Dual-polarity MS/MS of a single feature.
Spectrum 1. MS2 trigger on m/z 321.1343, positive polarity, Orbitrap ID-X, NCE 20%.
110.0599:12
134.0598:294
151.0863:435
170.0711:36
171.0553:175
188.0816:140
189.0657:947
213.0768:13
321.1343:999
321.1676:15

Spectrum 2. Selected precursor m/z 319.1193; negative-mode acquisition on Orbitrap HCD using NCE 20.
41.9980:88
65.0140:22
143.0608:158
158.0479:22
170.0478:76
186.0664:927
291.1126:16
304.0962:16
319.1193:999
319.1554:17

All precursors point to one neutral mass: 320.1270 from 321.1343 as [M+H]+, 320.1266 from 319.1193 as [M-H]-.
FORMULA	C18H16N4O2
FRAGMENTS	from the [M+H]+ precursor, 188.0816 C10H10N3O+; 171.0553 C10H7N2O+; 170.0711 C10H8N3+; 151.0863 C8H11N2O+; 134.0598 C8H8NO+
SMILES	COc1ccc(C=NNC(=O)c2cc(-c3ccccc3)n[nH]2)cc1
